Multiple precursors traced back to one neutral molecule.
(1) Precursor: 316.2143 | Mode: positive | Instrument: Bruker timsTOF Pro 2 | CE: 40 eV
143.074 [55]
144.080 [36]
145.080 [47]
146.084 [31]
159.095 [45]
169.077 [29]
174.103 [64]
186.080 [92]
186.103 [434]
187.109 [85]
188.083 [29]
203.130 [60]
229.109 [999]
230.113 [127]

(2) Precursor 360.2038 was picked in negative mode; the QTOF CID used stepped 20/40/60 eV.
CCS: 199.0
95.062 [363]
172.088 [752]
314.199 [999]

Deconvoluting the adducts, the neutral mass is 315.2070 from 316.2143 as [M+H]+, 315.2056 from 360.2038 as [M+HCOO]-.
Question: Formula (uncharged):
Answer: C17H25N5O
Question: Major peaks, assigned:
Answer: from the [M+HCOO]- precursor, 314.199 C17H24N5O-; 172.088 C10H10N3-; 95.062 C5H7N2-
Question: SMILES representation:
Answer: Cc1cc(C)n(-c2ccc(CNC(=O)NC(C)C(C)C)cn2)n1
